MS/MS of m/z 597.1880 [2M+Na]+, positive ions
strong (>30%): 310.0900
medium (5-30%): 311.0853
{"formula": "C11H12F3N5O", "instrument": "Bruker timsTOF Pro 2", "collision_energy": "60 eV", "ccs": "221.4"}
